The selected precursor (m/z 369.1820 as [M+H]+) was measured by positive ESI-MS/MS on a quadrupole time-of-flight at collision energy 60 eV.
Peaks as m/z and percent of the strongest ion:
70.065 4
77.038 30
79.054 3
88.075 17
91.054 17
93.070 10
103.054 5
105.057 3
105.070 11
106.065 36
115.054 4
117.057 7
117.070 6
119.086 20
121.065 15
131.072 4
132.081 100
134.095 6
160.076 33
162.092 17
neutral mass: 368.1736
fragments: 160.076 C10H10NO+; 132.081 C9H10N+; 106.065 C7H8N+
diagnostic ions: 91.054 = benzyl/tropylium; 77.038 = phenyl
formula: C21H24N2O4
rdbe: 11
name: N-{4-[2-(morpholin-4-yl)-2-oxoethyl]phenyl}-2-phenoxypropanamide
smiles: CC(Oc1ccccc1)C(=O)Nc1ccc(CC(=O)N2CCOCC2)cc1
